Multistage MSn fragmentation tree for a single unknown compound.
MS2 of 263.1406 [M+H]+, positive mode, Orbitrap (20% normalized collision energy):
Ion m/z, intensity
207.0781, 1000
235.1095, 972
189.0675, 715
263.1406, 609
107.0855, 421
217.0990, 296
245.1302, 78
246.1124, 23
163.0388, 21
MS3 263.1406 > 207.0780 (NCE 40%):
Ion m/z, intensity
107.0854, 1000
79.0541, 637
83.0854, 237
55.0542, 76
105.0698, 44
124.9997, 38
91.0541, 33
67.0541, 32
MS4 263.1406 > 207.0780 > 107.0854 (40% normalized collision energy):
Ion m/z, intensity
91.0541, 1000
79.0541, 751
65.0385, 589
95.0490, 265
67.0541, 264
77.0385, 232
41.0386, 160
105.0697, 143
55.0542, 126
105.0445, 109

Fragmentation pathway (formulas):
C12H24O4P+ -(C4H8)-> C8H16O4P+ -(H5O4P)-> C8H11+
What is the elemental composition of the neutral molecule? C12H23O4P
Can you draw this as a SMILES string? CCOP(=O)(CC(=O)C1CCCCC1)OCC
